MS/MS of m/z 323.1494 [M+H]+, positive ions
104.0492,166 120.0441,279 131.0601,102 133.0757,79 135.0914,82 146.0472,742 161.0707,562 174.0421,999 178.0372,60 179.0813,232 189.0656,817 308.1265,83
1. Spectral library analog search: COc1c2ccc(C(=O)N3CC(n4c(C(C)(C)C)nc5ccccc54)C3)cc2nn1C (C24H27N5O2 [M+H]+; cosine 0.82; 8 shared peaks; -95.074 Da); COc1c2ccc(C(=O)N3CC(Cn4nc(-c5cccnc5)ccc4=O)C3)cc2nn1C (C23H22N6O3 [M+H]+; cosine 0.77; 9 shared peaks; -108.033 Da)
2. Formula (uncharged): C18H18N4O2
3. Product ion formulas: 308.1265 C17H16N4O2+; 189.0656 C10H9N2O2+; 174.0421 C9H6N2O2+; 161.0707 C9H9N2O+; 146.0472 C8H6N2O+; 135.0914 C8H11N2+; 131.0601 C8H7N2+; 104.0492 C7H6N+
4. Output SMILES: COc1c2ccc(C(=O)N3CCCc4cnccc43)cc2nn1C
5. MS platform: Orbitrap ID-X
6. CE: 60% (normalized)
